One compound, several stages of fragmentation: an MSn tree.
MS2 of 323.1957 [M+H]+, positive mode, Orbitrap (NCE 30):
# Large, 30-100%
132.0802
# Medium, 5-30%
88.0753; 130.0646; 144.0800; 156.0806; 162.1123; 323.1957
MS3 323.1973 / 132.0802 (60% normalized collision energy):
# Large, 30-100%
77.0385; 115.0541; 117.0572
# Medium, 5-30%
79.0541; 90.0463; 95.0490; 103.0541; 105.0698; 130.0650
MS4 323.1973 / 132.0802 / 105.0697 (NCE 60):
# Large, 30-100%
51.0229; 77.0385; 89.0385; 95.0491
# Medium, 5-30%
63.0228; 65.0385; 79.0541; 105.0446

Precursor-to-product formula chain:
C17H27N2O4+, minus C8H17NO4 gives C9H10N+, minus CHN gives C8H9+
1. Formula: C17H26N2O4
2. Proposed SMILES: COCC(O)CN(CCO)CC(O)Cn1ccc2ccccc21
3. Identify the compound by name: 1-[(2-HYDROXY-3-METHOXYPROPYL)(2-HYDROXYETHYL)AMINO]-3-(1H-INDOL-1-YL)PROPAN-2-OL
